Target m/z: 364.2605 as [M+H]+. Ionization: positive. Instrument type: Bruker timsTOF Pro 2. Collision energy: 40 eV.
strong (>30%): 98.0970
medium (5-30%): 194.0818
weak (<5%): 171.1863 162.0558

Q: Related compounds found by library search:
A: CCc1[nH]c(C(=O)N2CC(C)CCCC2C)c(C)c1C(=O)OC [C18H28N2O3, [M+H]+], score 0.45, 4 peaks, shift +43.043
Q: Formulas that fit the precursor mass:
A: C13H33N9OS (+1.0 ppm), C18H38NO4P (-1.7 ppm), C20H33N3O3 (+2.8 ppm), C15H34ClN7O (+5.2 ppm), C14H34N7O2P (+5.7 ppm); 17 CHNOPSFCl formulas within 10 ppm
Q: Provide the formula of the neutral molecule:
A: C20H33N3O3
Q: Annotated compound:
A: methyl 2-ethyl-4-methyl-5-(4-{[methyl(propan-2-yl)amino]methyl}piperidine-1-carbonyl)-1H-pyrrole-3-carboxylate
Q: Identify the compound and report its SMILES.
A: CCc1[nH]c(C(=O)N2CCC(CN(C)C(C)C)CC2)c(C)c1C(=O)OC
